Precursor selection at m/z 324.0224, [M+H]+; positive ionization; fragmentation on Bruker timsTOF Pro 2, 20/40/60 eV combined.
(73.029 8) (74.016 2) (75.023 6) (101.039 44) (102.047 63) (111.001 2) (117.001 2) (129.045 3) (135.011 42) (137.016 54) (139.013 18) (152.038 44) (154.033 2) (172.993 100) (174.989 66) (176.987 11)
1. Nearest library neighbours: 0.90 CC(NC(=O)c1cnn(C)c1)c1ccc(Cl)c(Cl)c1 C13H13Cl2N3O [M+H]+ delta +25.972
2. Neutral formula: C12H15Cl2NO3S
3. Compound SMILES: c1cc(Cl)c(Cl)c(C(C)NC(=O)CCS(C)(=O)=O)c1
